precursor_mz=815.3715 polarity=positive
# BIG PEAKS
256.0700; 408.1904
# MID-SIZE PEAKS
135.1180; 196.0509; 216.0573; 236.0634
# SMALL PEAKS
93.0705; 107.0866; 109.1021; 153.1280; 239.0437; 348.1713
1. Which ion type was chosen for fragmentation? [2M+H]+
2. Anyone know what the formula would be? C21H24F3N3O2
3. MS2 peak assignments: 236.0634 C11H8F2N3O+; 216.0573 C11H7FN3O+; 196.0509 C11H6N3O+; 109.1021 C8H13+
4. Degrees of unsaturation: 10
5. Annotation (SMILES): O=C(NC1CCC2(CCOCC2)CC1)c1cccc(-n2nccc2C(F)(F)F)c1
6. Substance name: N-{3-oxaspiro[5.5]undecan-9-yl}-3-[5-(trifluoromethyl)-1H-pyrazol-1-yl]benzamide
7. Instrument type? Bruker timsTOF Pro 2
8. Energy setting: 60 eV
9. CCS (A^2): 287.9
